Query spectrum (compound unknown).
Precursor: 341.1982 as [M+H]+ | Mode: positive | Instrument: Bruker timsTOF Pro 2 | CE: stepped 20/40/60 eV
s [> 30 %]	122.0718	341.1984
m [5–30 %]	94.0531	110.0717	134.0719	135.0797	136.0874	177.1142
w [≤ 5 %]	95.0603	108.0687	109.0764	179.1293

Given [M+H]+, one obtains M = 341.1982 - 1.0073 = 340.1909 Da.
At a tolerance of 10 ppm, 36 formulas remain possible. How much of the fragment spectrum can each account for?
C12H24N10S +0.9 ppm, 100%
C19H24N4O2 +2.9 ppm, 100%
C14H25ClN8 +5.4 ppm, 100%
C14H22F2N8 -7.7 ppm, 100%
The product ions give C19H24N4O2 and C12H24N10S the same support; formula: C19H24N4O2 (+2.9 ppm, RDBE 10).
Working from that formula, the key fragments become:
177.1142 C9H13N4+, loss of C10H12O2
136.0874 C7H10N3+, loss of C12H15NO2
135.0797 C9H11O+, loss of C10H14N4O
134.0719 C7H8N3+, loss of C12H17NO2
122.0718 C6H8N3+, loss of C13H17NO2
Interpreted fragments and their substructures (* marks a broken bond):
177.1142 *N1CCN(c2cc(C)ncn2)CC1
135.0797 *COc1cc(C)cc(C)c1
Compound: 2-(3,5-dimethylphenoxy)-1-[4-(6-methylpyrimidin-4-yl)piperazin-1-yl]ethan-1-one. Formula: C19H24N4O2. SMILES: Cc1cc(C)cc(OCC(=O)N2CCN(c3cc(C)ncn3)CC2)c1.
